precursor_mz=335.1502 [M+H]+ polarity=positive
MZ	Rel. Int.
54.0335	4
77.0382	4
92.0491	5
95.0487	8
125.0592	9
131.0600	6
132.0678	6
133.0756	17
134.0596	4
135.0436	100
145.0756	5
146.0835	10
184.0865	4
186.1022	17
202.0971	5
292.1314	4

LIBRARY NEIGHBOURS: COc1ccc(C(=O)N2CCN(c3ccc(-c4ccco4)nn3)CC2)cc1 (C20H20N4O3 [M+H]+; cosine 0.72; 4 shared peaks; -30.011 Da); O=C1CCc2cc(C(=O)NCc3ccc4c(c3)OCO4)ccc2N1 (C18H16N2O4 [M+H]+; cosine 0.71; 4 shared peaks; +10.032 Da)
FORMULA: C19H18N4O2
SMILES: COc1ccc(-c2nc(CCn3c(C)nc4ccccc43)no2)cc1
INSTRUMENT: Orbitrap ID-X
COLLISION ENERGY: NCE 60%
